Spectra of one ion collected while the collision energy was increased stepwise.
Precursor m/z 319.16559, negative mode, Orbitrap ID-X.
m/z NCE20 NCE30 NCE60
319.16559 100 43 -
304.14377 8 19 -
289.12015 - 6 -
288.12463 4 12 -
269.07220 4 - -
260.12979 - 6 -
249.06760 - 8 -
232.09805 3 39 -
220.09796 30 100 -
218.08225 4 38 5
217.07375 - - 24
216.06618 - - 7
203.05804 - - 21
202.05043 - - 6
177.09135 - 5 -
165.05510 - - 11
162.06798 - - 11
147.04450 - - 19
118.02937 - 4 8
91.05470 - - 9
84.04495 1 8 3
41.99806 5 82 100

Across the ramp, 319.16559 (C17H23N2O4-) is the base peak at the low end and 41.99806 (CNO-) at the high end.
adduct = [M-H]-
fragments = 304.14377 C16H20N2O4-, 288.12463 C16H18NO4-, 232.09805 C13H14NO3-, 220.09796 C12H14NO3-, 218.08225 C12H12NO3-, 217.07375 C12H11NO3-, 203.05804 C11H9NO3-, 165.05510 C9H9O3-
formula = C17H24N2O4
smiles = C=CCc1cc(C(=O)NCCCC(=O)NC)cc(OC)c1OC
